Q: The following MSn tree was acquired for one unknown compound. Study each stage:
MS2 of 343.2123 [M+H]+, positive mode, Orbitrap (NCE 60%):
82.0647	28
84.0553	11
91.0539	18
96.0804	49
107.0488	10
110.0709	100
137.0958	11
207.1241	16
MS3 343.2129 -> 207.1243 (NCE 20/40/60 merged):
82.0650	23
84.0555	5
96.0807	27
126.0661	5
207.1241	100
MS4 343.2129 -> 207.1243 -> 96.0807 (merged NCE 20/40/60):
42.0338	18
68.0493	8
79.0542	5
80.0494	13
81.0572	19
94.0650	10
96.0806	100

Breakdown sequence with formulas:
C19H27N4O2+ -(C9H12O)-> C10H15N4O+ -(C4H5N3O)-> C6H10N+
{"formula": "C19H26N4O2", "smiles": "CC(C)c1cccc(OCC(=O)N2CCC(c3nncn3C)CC2)c1"}
